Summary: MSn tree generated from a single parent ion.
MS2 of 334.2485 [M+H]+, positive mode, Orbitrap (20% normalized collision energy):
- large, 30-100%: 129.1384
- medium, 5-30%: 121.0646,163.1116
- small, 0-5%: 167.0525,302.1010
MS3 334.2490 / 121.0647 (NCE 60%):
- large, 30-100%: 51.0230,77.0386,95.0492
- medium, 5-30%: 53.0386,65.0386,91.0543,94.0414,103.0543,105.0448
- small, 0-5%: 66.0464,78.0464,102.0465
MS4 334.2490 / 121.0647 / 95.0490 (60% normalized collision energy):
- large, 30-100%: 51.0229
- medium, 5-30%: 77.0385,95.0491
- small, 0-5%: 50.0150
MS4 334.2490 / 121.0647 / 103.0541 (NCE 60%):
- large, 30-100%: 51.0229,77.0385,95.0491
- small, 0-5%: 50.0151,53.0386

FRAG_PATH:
C19H32N3O2+, minus C11H23N3O gives C8H9O+, minus C2H2 gives C6H7O+
C19H32N3O2+, minus C11H23N3O gives C8H9O+, minus H2O gives C8H7+
FORMULA: C19H31N3O2
SMILES: CC(C)Oc1ccc(C(C)NC(=O)N2CCN(C(C)C)CC2)cc1
